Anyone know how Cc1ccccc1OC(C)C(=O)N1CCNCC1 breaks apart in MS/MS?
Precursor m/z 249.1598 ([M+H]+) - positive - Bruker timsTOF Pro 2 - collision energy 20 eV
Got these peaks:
Ion m/z, Height
85.0767, 0.17
86.0841, 0.10
87.0920, 0.22
91.0545, 0.07
107.0862, 0.05
113.1080, 0.59
135.0814, 1.00
141.1031, 0.13
142.1108, 0.31
206.1180, 0.03
231.1502, 0.04
249.1605, 0.79
CCS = 156.4
